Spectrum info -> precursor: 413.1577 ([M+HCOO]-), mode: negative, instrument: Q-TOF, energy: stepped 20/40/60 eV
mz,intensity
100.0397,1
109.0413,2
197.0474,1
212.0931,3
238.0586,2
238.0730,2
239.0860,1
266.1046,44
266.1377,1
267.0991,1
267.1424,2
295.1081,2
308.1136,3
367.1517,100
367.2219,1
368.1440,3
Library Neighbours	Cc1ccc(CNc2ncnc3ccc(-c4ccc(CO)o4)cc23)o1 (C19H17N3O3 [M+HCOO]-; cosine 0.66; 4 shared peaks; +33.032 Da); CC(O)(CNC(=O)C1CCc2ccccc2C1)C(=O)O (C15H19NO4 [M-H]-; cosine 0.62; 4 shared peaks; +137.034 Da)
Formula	C18H20N6O3
Precursor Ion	C19H21N6O5-
Smiles	n1(-c2ccc(-c3noc(C4CC(O)CN4C(C)=O)n3)cn2)nc(C)cc1C
